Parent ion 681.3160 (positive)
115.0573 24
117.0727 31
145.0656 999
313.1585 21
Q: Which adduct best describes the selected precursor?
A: [2M+H]+
Q: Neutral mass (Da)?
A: 340.1535
Q: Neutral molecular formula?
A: C18H20N4O3
Q: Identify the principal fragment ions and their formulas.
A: 145.0656 C10H9O+
Q: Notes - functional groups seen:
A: carboxylic acid, amide, benzene ring
Q: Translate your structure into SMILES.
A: O=C(NC1CC(C(=O)O)CC1n1ccnn1)c1cccc2c1CCC2
Q: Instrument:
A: Bruker timsTOF Pro 2
Q: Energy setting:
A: 60 eV
Q: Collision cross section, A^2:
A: 251.7
